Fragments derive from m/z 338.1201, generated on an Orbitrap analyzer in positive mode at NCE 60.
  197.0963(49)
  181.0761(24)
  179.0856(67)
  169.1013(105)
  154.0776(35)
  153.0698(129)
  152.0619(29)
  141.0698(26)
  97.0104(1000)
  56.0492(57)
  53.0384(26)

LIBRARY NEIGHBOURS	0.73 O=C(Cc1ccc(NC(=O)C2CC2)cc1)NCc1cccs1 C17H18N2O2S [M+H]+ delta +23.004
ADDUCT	[M+H]+
FORMULA	C20H19NO2S
FRAGMENTS	179.0856 C14H11+, 169.1013 C13H13+, 153.0698 C12H9+, 97.0104 C5H5S+, 56.0492 C3H6N+
NAME	2-([1,1'-biphenyl]-4-yloxy)-N-(2-thienylmethyl)propanamide
SMILES	c1ccc(CNC(=O)C(C)Oc2ccc(-c3ccccc3)cc2)s1
